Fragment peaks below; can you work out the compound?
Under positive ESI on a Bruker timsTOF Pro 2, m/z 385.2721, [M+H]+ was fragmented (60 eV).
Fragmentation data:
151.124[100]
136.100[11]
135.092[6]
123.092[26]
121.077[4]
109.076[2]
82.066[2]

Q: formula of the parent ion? C21H33N6O+
Can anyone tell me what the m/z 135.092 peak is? C8H11N2+
Deduce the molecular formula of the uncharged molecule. C21H32N6O
Anyone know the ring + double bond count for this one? 9
Structure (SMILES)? CCc1nn(C)c(CC)c1CN1CCCC(n2ncc(N3CCC3)cc2=O)C1
